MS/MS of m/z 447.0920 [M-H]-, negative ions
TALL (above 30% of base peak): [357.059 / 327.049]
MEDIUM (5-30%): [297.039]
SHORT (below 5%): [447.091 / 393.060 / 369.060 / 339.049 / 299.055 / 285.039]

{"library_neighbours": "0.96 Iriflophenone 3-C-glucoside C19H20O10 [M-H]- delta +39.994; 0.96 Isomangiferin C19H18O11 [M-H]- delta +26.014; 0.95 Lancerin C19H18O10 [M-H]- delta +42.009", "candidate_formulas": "C17H20Cl2F2N6O2 (0.0 ppm), C19H22F2O8S (-2.4 ppm), C21H20O11 (-2.9 ppm); 173 CHNOPSFCl formulas within 5 ppm", "formula": "C21H20O11", "fragments": "369.060 C19H13O8-; 357.059 C18H13O8-; 327.049 C17H11O7-; 297.039 C16H9O6-; 285.039 C15H9O6-", "neutral_losses": "C6H10O5 (an anhydrohexose) to 285.039", "class": "Flavonoid glycosides", "groups": "phenol, alcohol, benzene ring", "smiles": "c1(-c2ccc(O)c(O)c2)cc(=O)c2c(O)cc(O)c(C3OC(CO)C(O)C(O)C3O)c2o1", "name": "Orientin", "instrument": "Orbitrap ID-X", "collision_energy": "30% (normalized)"}
